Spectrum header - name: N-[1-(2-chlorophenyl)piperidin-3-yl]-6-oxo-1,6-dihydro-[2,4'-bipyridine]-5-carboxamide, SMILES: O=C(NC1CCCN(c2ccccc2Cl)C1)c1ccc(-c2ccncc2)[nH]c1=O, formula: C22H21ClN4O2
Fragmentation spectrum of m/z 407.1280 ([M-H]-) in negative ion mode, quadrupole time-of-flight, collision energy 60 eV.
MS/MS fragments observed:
102.034 (3), 142.054 (4), 143.062 (10), 171.056 (100), 196.053 (12)
CCS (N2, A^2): 207.2
